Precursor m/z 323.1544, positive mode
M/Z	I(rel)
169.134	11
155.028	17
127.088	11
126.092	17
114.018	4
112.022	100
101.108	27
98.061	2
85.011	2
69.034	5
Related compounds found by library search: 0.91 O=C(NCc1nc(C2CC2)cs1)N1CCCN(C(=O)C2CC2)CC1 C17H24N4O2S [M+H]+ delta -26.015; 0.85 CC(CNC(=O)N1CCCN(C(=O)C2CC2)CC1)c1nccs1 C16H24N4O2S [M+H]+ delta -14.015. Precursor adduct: [M+H]+. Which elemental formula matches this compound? C15H22N4O2S. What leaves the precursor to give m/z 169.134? C6H6N2OS. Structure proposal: Cc1cnc(CNC(=O)N2CCCN(C(=O)C3CC3)CC2)s1. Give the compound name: 4-cyclopropanecarbonyl-N-[(5-methyl-1,3-thiazol-2-yl)methyl]-1,4-diazepane-1-carboxamide. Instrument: Bruker timsTOF Pro 2. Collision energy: 40 eV. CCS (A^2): 168.3.
